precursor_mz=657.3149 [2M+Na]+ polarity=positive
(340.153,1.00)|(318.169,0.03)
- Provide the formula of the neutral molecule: C18H23NO4
- Looking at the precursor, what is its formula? C36H46N2NaO8+
- Peak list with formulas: 340.153 C18H23NNaO4+
- Which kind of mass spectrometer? Bruker timsTOF Pro 2
- Energy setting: 40 eV
- CCS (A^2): 242.5
